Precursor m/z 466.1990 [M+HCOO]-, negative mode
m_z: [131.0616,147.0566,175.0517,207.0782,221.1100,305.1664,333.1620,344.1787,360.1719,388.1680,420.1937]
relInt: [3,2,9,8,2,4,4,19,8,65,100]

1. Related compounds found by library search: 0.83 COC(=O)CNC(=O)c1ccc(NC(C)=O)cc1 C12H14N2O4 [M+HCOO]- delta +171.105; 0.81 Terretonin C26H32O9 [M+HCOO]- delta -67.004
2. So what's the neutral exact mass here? 421.2002
3. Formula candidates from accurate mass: C21H28FN3O5 (-1.2 ppm), C24H27N3O4 (+1.5 ppm), C16H32Cl2F3N5 (+5.0 ppm), C11H32ClN9O4S (+5.1 ppm); 110 CHNOPSFCl formulas within 10 ppm
4. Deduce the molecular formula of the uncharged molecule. C24H27N3O4
5. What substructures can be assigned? ester, amide, methoxy, tertiary amine, benzene ring, piperidine
6. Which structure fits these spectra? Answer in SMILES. c1ccccc1CN1CC2CC(C1)C2C(=O)Nc1cccc(C(=O)NCC(=O)OC)c1
7. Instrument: Bruker timsTOF Pro 2
8. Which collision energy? 40 eV
9. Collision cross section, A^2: 209.2
